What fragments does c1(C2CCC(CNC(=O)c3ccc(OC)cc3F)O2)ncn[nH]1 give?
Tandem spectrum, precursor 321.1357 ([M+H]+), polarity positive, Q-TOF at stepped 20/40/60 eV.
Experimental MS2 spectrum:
[
77.040 : 3
95.030 : 7 [C6H4F+]
110.017 : 9
134.072 : 3
152.083 : 9
153.036 : 100 [C8H6FO2+]
303.127 : 4 [C15H16FN4O2+]
321.136 : 43 [C15H18FN4O3+]
]
